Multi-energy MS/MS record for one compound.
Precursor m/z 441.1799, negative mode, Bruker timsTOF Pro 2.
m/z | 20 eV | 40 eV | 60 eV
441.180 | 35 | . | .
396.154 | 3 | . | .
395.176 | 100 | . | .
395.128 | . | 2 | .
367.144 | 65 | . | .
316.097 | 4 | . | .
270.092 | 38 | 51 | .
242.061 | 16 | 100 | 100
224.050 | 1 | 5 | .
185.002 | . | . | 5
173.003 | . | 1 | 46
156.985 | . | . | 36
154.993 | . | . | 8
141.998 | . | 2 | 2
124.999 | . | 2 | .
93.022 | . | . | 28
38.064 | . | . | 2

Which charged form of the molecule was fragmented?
[M+HCOO]-
What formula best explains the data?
C18H28N4O4S
2D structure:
C1CCCCC1NC(=O)N1CCN(S(=O)(=O)c2cnccc2OCC)CC1
